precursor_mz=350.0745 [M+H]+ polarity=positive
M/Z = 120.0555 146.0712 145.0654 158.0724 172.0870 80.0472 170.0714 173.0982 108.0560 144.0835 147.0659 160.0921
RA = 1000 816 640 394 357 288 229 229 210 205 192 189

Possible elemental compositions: C14H15N5O2S2 (+1.5 ppm), C10H17F2NO8S (+8.4 ppm), C10H13ClFN7O4 (-8.4 ppm); 108 CHNOPSFCl formulas within 10 ppm. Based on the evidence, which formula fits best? C14H15N5O2S2. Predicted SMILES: O=S(=O)(c1cscn1)N1CCCC(c2nnc3ccccn23)C1. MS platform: Bruker timsTOF Pro 2. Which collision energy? 60 eV. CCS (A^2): 172.1.
